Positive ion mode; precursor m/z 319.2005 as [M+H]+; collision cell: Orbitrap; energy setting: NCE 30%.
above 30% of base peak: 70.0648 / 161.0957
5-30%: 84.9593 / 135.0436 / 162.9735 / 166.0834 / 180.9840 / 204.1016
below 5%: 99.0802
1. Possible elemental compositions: C13H26F4N2O2 (+0.6 ppm), C18H26N2O3 (-3.5 ppm), C14H22N8O (+4.9 ppm); 10 CHNOPSFCl formulas within 5 ppm
2. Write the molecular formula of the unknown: C18H26N2O3
3. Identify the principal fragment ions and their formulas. 204.1016 C12H14NO2+; 161.0957 C11H13O+; 70.0648 C4H8N+
4. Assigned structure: COc1ccc(C2CCCN2C(=O)NCC2CCOCC2)cc1
